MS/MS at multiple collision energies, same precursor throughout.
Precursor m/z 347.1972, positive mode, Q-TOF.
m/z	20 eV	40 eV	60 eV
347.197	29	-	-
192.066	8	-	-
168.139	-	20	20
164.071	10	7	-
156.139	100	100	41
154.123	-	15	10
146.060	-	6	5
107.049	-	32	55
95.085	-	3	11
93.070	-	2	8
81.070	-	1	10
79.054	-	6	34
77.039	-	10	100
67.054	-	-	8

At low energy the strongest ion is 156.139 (C9H18NO+), but at high energy 77.039 (C6H5+) outgrows it.
Anyone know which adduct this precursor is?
[M+H]+
Peak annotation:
168.139 C10H18NO+; 156.139 C9H18NO+; 154.123 C9H16NO+; 107.049 C7H7O+; 95.085 C7H11+; 81.070 C6H9+; 79.054 C6H7+; 77.039 C6H5+
Candidate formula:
C19H26N2O4
Structure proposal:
O=C(COc1ccccc1)NCC(=O)N1CCC(C2CCOCC2)C1
